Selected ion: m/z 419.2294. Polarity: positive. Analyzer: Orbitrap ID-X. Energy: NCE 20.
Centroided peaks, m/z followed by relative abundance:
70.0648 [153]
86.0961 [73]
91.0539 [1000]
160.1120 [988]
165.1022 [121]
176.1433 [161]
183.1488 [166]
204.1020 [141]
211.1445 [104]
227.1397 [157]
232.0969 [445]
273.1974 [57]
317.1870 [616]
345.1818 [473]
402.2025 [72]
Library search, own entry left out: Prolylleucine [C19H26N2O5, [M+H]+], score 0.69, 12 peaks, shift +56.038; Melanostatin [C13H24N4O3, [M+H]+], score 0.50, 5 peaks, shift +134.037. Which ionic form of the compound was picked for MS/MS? [M+H]+. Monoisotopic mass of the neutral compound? 418.2216. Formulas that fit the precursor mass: C20H36FN2O2PS (+0.5 ppm), C13H32ClFN8O4 (+0.5 ppm), C21H30N4O5 (+1.2 ppm), C16H30F4N4O4 (+4.3 ppm); 50 CHNOPSFCl formulas within 5 ppm. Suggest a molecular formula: C21H30N4O5. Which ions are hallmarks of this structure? 91.0539 = benzyl/tropylium, 86.0961 = leucine/isoleucine immonium, 70.0648 = pyrrolinium (proline/pyrrolidine immonium). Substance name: Z-Pro-leu-gly-NH2. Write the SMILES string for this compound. C(C(C)C)C(NC(=O)C1CCCN1C(=O)OCc1ccccc1)C(=O)NCC(N)=O.
